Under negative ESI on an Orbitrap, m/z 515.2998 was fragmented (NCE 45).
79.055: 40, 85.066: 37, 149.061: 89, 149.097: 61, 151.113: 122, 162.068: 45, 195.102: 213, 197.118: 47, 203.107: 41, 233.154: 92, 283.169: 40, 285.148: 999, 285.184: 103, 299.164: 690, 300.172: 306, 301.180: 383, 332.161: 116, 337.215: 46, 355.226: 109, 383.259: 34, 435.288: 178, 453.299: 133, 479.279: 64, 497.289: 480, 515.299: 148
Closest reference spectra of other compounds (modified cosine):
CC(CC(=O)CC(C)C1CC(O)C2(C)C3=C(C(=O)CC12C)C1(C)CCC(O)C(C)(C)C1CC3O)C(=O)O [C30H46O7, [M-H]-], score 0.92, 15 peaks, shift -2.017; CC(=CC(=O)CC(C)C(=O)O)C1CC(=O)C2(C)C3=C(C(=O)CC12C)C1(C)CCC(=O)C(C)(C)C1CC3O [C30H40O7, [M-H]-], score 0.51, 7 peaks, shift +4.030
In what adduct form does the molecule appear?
[M-H]-
Formula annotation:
C30H44O7
Annotate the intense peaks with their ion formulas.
497.289 C30H41O6-, 299.164 C19H23O3-, 285.148 C18H21O3-
Biosynthetic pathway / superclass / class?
Terpenoids; Triterpenoids
SMILES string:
CC(CC(=O)CC(C)C1CC(O)C2(C)C3=C(C(=O)CC12C)C1(C)CCC(=O)C(C)(C)C1CC3O)C(=O)O
State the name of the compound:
Ganoderic acid A
